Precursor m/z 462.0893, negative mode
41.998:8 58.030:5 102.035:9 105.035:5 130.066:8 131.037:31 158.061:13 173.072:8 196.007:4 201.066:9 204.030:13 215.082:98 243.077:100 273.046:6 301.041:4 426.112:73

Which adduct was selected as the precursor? [M+Cl]-
Candidate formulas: C21H21N3O5S (-0.7 ppm), C13H29Cl2F2N5S2 (-2.5 ppm), C27H16F3NO (+3.5 ppm); 109 CHNOPSFCl formulas within 5 ppm
What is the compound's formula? C21H21N3O5S
Any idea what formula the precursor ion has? C21H21ClN3O5S-
Do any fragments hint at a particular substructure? 41.998 = cyanate
Detected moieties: amide; methoxy; aniline nitrogen; sulfonamide; benzene ring
Any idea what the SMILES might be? c1(C)noc(NC(C)=O)c1-c1ccc(OC)c(S(=O)(=O)N2CCc3ccccc32)c1
Structure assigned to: N-{4-[3-(2,3-DIHYDRO-1H-INDOLE-1-SULFONYL)-4-METHOXYPHENYL]-3-METHYL-1,2-OXAZOL-5-YL}ACETAMIDE
Instrument: Orbitrap ID-X, MSn scans merged into one pseudo-MS2
Collision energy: NCE 15/20/40/60 merged
